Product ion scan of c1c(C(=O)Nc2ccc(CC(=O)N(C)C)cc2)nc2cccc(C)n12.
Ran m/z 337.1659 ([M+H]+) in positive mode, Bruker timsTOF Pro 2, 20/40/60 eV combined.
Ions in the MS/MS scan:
159.057;100 C9H7N2O+
337.167;72 C19H21N4O2+
131.061;33 C8H7N2+
104.051;12 C7H6N+
319.157;6 C19H19N4O+
177.067;4
103.030;4
274.098;3 C17H12N3O+
